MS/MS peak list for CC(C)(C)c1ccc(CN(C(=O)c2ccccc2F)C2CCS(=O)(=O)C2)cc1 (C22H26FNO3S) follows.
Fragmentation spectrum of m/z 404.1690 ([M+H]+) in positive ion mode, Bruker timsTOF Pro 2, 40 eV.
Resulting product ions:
91.0547:2 [C7H7+]
105.0703:7
117.0706:6
119.0860:12 [C9H11+]
132.0942:12
147.1174:100
